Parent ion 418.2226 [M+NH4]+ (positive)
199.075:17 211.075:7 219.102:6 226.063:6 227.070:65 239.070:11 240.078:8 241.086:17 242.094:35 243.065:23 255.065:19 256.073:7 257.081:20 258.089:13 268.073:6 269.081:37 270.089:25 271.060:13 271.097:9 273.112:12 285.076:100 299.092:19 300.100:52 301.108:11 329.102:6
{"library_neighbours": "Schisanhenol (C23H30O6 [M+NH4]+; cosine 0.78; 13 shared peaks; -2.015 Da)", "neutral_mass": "400.1886", "candidate_formulas": "C23H28O6 (+0.5 ppm), C14H30F2N6OS2 (-0.7 ppm), C11H29ClN10O2S (+0.9 ppm), C24H24N4O2 (-2.9 ppm), C24H29FO2S (+3.9 ppm); 50 CHNOPSFCl formulas within 5 ppm", "formula": "C23H28O6", "precursor_ion": "C23H32NO6+", "name": "Schisandrin B", "smiles": "c1c2c(c(OC)c3c1OCO3)-c1c(cc(OC)c(OC)c1OC)CC(C)C(C)C2", "instrument": "Orbitrap ID-X", "collision_energy": "60% (normalized)"}
